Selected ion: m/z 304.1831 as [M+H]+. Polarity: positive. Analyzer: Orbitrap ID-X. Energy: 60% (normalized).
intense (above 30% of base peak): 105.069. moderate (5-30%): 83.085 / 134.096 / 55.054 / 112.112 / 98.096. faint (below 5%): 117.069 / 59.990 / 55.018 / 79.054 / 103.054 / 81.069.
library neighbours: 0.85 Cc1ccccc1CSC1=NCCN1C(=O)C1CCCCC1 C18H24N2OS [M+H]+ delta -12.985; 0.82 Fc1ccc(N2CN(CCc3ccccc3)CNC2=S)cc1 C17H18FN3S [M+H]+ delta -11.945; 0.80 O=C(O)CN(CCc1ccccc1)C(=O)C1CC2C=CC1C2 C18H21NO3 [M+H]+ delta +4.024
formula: C17H25N3S
fragments: 134.096 C9H12N+, 112.112 C7H14N+, 105.069 C8H9+, 98.096 C6H12N+, 83.085 C6H11+, 55.054 C4H7+
smiles: S=C1NCN(CCc2ccccc2)CN1C1CCCCC1
